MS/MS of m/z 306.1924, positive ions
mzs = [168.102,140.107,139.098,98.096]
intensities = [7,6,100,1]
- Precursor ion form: [M+H]+
- Which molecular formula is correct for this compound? C15H23N5O2
- Interpreted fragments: 168.102 C9H14NO2+; 140.107 C8H14NO+; 139.098 C6H11N4+
- Moieties: amide; pyrrolidine
- SMILES: CC(=O)NC1(C(=O)N2CCC(c3ncn[nH]3)C2)CCCCC1
- Instrument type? Orbitrap ID-X
- CE: 15% (normalized)
